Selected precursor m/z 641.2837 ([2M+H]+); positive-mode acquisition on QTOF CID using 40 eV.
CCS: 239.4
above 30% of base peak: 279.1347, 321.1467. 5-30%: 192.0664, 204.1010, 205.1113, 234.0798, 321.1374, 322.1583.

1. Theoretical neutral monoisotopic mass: 320.1372
2. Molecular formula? C16H20N2O5
3. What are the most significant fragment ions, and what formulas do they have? 279.1347 C14H19N2O4+, 204.1010 C12H14NO2+, 192.0664 C10H10NO3+
4. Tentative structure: CC(=O)OCC(=O)NCc1ccc(C(=O)N2CCOCC2)cc1
